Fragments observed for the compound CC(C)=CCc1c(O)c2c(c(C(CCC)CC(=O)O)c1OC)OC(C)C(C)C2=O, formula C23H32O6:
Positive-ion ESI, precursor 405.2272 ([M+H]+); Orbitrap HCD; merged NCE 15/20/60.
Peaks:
MID-SIZE PEAKS (5–30 %): 179.034, 233.081 [C13H13O4+], 247.096 [C14H15O4+], 331.154 [C19H23O5+], 345.206 [C21H29O4+], 387.217 [C23H31O5+]. BIG PEAKS (> 30 %): 191.034, 349.165 [C19H25O6+].
